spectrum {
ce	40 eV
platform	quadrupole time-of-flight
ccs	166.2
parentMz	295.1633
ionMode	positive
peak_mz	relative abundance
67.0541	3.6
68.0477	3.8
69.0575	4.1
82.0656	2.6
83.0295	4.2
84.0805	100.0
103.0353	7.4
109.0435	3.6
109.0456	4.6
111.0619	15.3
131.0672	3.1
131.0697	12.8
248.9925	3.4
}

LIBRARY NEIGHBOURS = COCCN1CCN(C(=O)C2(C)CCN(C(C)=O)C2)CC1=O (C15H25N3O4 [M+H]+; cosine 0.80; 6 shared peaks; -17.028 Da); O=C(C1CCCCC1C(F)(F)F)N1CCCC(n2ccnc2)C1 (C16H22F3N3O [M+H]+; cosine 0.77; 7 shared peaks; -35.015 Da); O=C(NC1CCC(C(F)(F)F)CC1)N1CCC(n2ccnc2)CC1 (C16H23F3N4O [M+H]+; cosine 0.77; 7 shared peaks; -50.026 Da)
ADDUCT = [M+H]+
FORMULA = C13H21F3N2O2
SMILES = CC1(O)CC(NC(=O)NC(C2CCCC2)C(F)(F)F)C1
